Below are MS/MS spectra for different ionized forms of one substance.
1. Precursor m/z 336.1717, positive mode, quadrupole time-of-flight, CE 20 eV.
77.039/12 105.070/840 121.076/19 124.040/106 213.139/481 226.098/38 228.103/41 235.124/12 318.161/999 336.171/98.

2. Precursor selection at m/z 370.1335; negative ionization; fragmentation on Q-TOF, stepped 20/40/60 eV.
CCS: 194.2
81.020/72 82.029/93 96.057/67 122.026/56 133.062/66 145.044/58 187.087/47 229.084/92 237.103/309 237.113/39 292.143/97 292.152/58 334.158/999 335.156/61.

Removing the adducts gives 335.1644 from 336.1717 as [M+H]+; 335.1641 from 370.1335 as [M+Cl]-.
Q: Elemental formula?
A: C20H21N3O2
Q: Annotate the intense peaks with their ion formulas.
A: from the [M+Cl]- precursor, 334.158 C20H20N3O2-, 292.143 C18H18N3O-, 237.103 C15H13N2O-, 229.084 C12H11N3O2-, 82.029 C4H4NO-
Q: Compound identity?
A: 2-(5-methyl-1,2-oxazol-3-yl)-N-(2-{[(2-methylphenyl)methyl]amino}phenyl)acetamide
Q: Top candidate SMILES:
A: Cc1cc(CC(=O)Nc2ccccc2NCc2ccccc2C)no1
